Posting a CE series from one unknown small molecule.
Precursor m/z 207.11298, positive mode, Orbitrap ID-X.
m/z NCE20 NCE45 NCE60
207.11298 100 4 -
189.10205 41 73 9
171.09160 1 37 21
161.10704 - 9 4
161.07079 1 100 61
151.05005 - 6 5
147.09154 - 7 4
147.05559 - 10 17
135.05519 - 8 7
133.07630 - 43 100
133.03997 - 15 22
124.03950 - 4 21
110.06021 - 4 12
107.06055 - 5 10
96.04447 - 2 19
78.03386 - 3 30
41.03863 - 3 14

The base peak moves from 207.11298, C11H15N2O2+, at the lowest energy to 133.07630, C8H9N2+, at the highest.
1. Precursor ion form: [M+H]+
2. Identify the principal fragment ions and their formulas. 189.10205 C11H13N2O+; 171.09160 C11H11N2+; 161.07079 C9H9N2O+; 147.05559 C8H7N2O+; 133.07630 C8H9N2+; 133.03997 C7H5N2O+; 124.03950 C6H6NO2+; 96.04447 C5H6NO+
3. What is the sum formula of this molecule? C11H14N2O2
4. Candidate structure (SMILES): N1(c2ncccc2C(=O)O)CCCCC1
5. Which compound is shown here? 2-Piperidinonicotinic acid
